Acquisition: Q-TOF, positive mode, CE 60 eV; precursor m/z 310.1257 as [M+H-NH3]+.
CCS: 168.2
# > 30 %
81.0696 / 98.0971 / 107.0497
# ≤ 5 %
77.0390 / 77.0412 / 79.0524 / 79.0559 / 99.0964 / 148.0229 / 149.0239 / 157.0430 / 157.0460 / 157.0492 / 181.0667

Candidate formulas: C11H26N4O3S2 (+1.0 ppm), C16H20F2N2O3 (+2.4 ppm), C15H25ClF2O3 (-3.2 ppm), C13H27ClN2O3S (+5.8 ppm); 43 CHNOPSFCl formulas within 10 ppm. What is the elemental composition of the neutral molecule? C16H20F2N2O3. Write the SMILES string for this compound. NC(=O)C1(NC(=O)Cc2ccc(OC(F)F)cc2)CCCCC1.
